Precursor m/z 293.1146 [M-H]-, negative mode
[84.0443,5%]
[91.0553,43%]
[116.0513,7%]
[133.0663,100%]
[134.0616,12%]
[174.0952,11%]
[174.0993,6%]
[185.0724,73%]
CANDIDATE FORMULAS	C14H18N2O5 (+1.0 ppm), C11H19FN2O6 (-2.8 ppm), C7H16ClFN10 (-4.5 ppm); 30 CHNOPSFCl formulas within 10 ppm
FORMULA	C14H18N2O5
FRAGMENTS	185.0724 C11H9N2O-; 134.0616 C8H8NO-; 116.0513 C8H6N-; 91.0553 C7H7-; 84.0443 C4H6NO-
GROUPS	carboxylic acid, amide, methoxy, benzene ring
SMILES	COCC(C)(NC(=O)c1ccc(C)c(C(=O)O)c1)C(N)=O
INSTRUMENT	Bruker timsTOF Pro 2
COLLISION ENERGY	60 eV
CCS	175.3
